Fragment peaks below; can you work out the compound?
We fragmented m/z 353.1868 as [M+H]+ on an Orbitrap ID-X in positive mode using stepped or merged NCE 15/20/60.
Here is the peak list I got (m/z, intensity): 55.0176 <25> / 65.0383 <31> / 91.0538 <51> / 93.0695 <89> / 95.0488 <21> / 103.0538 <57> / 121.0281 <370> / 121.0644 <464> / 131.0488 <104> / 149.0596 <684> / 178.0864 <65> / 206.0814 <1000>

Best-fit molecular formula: C21H24N2O3. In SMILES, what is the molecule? CCOc1ccccc1C(=O)NCC(=O)NC1CC(c2ccccc2)C1.
